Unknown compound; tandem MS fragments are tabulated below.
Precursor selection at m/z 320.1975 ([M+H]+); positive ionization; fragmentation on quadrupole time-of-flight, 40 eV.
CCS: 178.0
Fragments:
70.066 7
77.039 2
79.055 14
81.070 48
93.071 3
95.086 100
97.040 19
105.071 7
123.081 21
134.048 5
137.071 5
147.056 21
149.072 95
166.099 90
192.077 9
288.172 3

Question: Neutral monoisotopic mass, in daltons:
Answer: 319.1896
Question: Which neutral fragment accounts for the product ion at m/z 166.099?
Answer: C9H14O2
Question: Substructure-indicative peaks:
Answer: 70.066 = pyrrolinium (proline/pyrrolidine immonium)
Question: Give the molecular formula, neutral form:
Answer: C17H25N3O3
Question: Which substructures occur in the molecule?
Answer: amide; phenol; methoxy; pyrrolidine
Question: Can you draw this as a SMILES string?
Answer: COC1CCCC(CC(=O)N2CCCC2c2ccc(O)nn2)C1
